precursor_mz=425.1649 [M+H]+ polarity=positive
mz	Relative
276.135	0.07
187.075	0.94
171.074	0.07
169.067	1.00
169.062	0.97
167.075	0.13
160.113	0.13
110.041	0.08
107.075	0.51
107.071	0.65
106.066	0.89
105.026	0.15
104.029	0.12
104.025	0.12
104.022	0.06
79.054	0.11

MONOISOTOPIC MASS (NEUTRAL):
424.1569
What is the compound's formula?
C22H24N4O3S
Can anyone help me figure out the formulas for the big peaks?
106.066 C7H8N+, 79.054 C6H7+
The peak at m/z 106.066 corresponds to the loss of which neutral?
C15H17N3O3S
Which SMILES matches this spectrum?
CC(C1CC1)n1nccc1NC(=O)c1cccc(S(=O)(=O)N(C)c2ccccc2)c1
Which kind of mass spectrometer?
Bruker timsTOF Pro 2
Which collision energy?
60 eV
Collision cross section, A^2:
197.8
